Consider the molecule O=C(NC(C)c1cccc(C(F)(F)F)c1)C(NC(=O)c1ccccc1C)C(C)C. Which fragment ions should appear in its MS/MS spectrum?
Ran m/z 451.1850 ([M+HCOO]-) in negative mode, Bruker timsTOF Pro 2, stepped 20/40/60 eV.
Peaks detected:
Small [below 5%]: 134.0605 216.1028 313.1156. Medium [5-30%]: 145.0268. Large [above 30% of base peak]: 405.1794.
